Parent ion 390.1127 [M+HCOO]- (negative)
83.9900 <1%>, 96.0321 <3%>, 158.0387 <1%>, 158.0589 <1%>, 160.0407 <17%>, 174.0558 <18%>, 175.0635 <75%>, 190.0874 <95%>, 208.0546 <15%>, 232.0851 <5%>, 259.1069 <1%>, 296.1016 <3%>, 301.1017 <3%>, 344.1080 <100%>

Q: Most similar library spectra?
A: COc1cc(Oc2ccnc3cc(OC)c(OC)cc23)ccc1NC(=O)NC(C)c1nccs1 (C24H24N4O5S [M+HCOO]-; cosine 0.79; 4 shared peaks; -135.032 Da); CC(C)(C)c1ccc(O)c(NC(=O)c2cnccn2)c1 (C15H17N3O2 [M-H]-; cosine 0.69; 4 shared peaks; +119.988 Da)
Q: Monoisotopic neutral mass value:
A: 345.1147
Q: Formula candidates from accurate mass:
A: C17H19N3O3S (-0.6 ppm), C15H21FNO5P (+1.0 ppm), C11H24ClN3O5S (+5.7 ppm), C14H18ClF2N5O (-6.7 ppm), C15H16FN7S (-7.8 ppm); 73 CHNOPSFCl formulas within 10 ppm
Q: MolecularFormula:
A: C17H19N3O3S
Q: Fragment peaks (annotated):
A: 344.1080 C17H18N3O3S-, 190.0874 C11H12NO2-, 174.0558 C10H8NO2-
Q: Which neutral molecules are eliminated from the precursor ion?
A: CH2O2 (formic acid from the adduct) to 344.1080
Q: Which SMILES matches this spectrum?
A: COc1cccc2cc(C(C)NC(=O)NC(C)c3nccs3)oc12
Q: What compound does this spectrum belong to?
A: 3-[1-(7-methoxy-1-benzofuran-2-yl)ethyl]-1-[1-(1,3-thiazol-2-yl)ethyl]urea
Q: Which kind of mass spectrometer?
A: Bruker timsTOF Pro 2
Q: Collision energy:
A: stepped 20/40/60 eV
Q: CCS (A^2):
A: 195.9
